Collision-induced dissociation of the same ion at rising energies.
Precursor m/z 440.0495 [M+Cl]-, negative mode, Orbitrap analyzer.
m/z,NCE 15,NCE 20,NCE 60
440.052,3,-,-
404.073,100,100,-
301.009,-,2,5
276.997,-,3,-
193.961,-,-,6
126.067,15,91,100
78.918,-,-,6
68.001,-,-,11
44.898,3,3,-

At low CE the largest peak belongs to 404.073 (C17H19BrN5O2-); by high CE, 126.067 (C5H8N3O-) is largest.
FRAGMENTS	404.073 C17H19BrN5O2-, 126.067 C5H8N3O-, 68.001 C2N2O-
FORMULA	C17H20BrN5O2
SMILES	CN(C)Cc1nc(C(C)(C)NC(=O)c2cc3ccc(Br)cc3[nH]2)no1
NAME	6-bromo-N-(2-{5-[(dimethylamino)methyl]-1,2,4-oxadiazol-3-yl}propan-2-yl)-1H-indole-2-carboxamide
